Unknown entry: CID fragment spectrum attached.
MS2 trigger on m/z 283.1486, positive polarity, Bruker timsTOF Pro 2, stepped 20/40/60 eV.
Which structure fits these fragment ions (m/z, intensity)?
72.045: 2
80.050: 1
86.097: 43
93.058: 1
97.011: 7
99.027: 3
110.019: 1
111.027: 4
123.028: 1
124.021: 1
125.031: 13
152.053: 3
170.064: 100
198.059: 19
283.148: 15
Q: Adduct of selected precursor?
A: [M+H]+
Q: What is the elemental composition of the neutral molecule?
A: C14H22N2O2S
Q: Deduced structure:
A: CC(C)CC(N)C(=O)N1CCOC(c2cccs2)C1
